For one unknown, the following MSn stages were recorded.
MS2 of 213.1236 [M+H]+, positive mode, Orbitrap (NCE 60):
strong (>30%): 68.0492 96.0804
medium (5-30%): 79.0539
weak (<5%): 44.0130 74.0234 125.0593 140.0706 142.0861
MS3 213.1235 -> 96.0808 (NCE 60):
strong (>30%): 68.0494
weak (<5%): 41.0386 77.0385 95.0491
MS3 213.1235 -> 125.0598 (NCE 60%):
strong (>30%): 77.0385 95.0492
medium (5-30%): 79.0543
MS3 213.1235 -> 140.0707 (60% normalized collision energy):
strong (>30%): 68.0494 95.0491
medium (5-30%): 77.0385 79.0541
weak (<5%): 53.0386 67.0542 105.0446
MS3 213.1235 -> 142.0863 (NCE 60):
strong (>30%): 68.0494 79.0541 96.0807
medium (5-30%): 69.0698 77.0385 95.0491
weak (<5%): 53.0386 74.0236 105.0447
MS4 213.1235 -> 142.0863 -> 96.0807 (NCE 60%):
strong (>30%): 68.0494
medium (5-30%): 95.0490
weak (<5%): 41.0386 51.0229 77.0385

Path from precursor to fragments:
C10H17N2O3+ -(C4H7NO3)-> C6H10N+
C10H17N2O3+ -(C3H8N2O)-> C7H9O2+
C10H17N2O3+ -(C3H7NO)-> C7H10NO2+
C10H17N2O3+ -(C3H5NO)-> C7H12NO2+ -(CH2O2)-> C6H10N+
Formula: C10H16N2O3
Smiles: CCNC(=O)N1C2CCC(C2)C1C(=O)O
